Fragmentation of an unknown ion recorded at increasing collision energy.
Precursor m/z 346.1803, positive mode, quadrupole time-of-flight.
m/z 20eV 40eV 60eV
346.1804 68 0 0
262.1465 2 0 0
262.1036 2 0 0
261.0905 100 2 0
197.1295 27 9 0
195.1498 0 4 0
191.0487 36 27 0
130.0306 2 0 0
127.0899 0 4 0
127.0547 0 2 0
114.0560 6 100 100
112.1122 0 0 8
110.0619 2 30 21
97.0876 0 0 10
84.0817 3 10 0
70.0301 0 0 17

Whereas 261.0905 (C10H17N2O4S+) is the most intense fragment under gentle conditions, 114.0560 (C5H8NO2+) prevails under harsh ones.
ADDUCT: [M+H]+
FRAGMENTS: 261.0905 C10H17N2O4S+, 197.1295 C10H17N2O2+, 191.0487 C6H11N2O3S+, 114.0560 C5H8NO2+, 84.0817 C5H10N+, 70.0301 C3H4NO+
FORMULA: C15H27N3O4S
SMILES: O=C(N1CCOCC1)N1CCCC(S(=O)(=O)NC2CCCC2)C1
